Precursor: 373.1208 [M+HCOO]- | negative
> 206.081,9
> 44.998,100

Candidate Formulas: C18H17FN2O3 (+0.8 ppm), C15H21ClF4O (+2.7 ppm), C17H22ClFO3 (-4.7 ppm); 31 CHNOPSFCl formulas within 5 ppm
Formula: C18H17FN2O3
Groups: amide; benzene ring; furan; aryl fluoride
Smiles: Cc1ccc(CNC(=O)CCc2conc2-c2ccc(F)cc2)o1
Name: 3-[3-(4-FLUOROPHENYL)-1,2-OXAZOL-4-YL]-N-[(5-METHYLFURAN-2-YL)METHYL]PROPANAMIDE
Instrument: Orbitrap ID-X
Collision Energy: NCE 15%
